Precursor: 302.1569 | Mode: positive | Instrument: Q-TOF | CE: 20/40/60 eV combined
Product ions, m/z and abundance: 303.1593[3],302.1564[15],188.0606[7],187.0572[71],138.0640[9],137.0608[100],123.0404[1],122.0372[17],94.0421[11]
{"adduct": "[M+H]+", "neutral_mass": "301.1489", "precursor_ion": "C15H22F2NO3+", "fragments": "187.0572 C9H9F2O2+", "formula": "C15H21F2NO3", "rdbe": "5", "groups": "methoxy; tertiary amine; benzene ring; morpholine", "smiles": "c1(OC)cc(CN2CC(C)OC(C)C2)ccc1OC(F)F"}
